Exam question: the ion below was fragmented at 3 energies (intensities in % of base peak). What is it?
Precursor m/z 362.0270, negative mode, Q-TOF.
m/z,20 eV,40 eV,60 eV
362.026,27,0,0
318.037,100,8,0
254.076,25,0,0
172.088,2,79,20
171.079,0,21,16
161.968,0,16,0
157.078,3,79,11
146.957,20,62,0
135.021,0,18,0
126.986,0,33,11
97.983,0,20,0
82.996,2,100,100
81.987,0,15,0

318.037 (C14H12N3O2S2-) dominates at low energy and 82.996 (C4H3S-) at high energy.
- In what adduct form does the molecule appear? [M-H]-
- Formula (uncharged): C15H13N3O4S2
- SMILES: Cc1cc(NS(=O)(=O)c2ccc(C(=O)O)s2)nn1-c1ccccc1
